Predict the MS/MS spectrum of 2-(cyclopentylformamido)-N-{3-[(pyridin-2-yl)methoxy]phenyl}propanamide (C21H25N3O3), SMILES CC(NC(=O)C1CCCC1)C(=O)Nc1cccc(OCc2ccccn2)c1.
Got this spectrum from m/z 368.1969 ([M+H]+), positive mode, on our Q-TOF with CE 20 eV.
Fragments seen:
201.1030; 100 C12H13N2O+ / 168.1025; 17 C9H14NO2+ / 140.1075; 14 C8H14NO+ / 368.1969; 13 C21H26N3O3+ / 272.1395; 4 C15H18N3O2+
